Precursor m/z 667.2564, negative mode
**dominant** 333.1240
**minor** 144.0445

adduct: [2M-H]-
formula: C20H18N2O3
fragments: 333.1240 C20H17N2O3-
rdbe: 13
smiles: Cc1cccc2c1OCCC2NC(=O)c1c[nH]c(=O)c2ccccc12
instrument: Bruker timsTOF Pro 2
collision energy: 40 eV
ccs: 270.1
